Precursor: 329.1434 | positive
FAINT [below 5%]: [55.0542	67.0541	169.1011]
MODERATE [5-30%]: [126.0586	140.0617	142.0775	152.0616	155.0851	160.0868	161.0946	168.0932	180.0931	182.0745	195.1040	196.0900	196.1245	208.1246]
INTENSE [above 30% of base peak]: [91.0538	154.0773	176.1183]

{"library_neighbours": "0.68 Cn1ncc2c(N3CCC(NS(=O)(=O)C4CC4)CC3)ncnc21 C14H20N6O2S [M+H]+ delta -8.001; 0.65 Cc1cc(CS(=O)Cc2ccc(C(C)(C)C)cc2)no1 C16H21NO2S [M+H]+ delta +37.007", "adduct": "[M+H]+", "formula": "C14H21FN4O2S", "fragments": "208.1246 C11H15FN3+; 196.1245 C10H15FN3+; 195.1040 C9H12FN4+; 180.0931 C9H11FN3+; 176.1183 C10H14N3+; 168.0932 C8H11FN3+; 154.0773 C7H9FN3+; 142.0775 C6H9FN3+", "smiles": "CCc1ncnc(N2CCC(NS(=O)(=O)C3CC3)CC2)c1F", "instrument": "Orbitrap ID-X", "collision_energy": "60% (normalized)"}
